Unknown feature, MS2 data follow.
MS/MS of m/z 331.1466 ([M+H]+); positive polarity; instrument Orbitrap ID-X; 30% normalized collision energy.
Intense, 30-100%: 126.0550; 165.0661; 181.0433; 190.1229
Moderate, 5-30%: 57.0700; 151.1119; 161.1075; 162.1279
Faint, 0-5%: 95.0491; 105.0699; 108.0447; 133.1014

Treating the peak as [M+H]+ leaves a neutral of 331.1466 - 1.0073 = 330.1393 Da.
5 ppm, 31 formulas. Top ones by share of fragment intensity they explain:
C15H20F2N2O4 +0.6 ppm, 68%
C11H19FN8OS +2.0 ppm, 77%
C10H18N8O5 -2.1 ppm, 76%
C18H22N2O2S -2.7 ppm, 100%
Of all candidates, C18H22N2O2S explains the product ions best (-2.7 ppm, RDBE 9).
Annotated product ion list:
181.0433 C8H9N2OS+, loss of C10H14O
151.1119 C10H15O+, loss of C8H8N2OS
133.1014 C10H13+, loss of C8H10N2O2S
57.0700 C4H9+, loss of C14H14N2O2S; butyl cation
Fragments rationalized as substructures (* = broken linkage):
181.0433 *C(=S)N(C)c1cccc(OC)n1
151.1119 *Oc1cccc(C(C)(C)C)c1
133.1014 *c1cccc(C(C)(C)C)c1
57.0700 *C(C)(C)C
The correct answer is Pyributicarb, C18H22N2O2S, SMILES COc1cccc(N(C)C(=S)Oc2cccc(C(C)(C)C)c2)n1.
Which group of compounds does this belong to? Benzene and substituted derivatives / Phenylpropanes
